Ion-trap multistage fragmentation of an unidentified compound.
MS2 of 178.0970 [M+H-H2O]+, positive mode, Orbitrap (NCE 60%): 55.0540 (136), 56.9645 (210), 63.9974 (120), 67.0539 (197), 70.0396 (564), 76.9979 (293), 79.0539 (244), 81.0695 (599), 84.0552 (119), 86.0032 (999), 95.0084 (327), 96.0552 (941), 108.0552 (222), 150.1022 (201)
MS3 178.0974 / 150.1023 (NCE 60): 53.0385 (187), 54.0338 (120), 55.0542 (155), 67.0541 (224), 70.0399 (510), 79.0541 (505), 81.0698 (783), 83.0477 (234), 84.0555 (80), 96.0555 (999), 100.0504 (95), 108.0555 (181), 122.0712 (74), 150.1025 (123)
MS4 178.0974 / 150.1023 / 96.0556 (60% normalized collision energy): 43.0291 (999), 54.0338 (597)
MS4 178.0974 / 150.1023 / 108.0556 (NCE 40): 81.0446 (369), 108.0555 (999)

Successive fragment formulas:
C9H12N3O+, minus CO gives C8H12N3+, minus C4H6 gives C4H6N3+
C9H12N3O+, minus CO gives C8H12N3+, minus C3H6 gives C5H6N3+
What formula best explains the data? C9H13N3O2
Inferred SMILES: O=C(O)C1CCC(c2ncn[nH]2)CC1
